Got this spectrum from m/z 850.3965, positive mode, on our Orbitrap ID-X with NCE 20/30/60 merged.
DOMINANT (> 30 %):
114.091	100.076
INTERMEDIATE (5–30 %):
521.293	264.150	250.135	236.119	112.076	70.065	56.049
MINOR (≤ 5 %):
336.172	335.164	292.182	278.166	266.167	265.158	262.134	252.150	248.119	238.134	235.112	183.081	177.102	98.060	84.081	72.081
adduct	[M+H]+
formula	C46H55N7O7S
fragments	114.091 C6H12NO+; 112.076 C6H10NO+; 100.076 C5H10NO+
smiles	Cc1nn(C)c(COc2ccc(N3CCN(S(=O)(=O)N(C)C)CC3)cc2)c1-c1cccc2c(CCCOc3cccc4ccccc34)c(C(=O)O)n(CCN3CCOCC3)c12
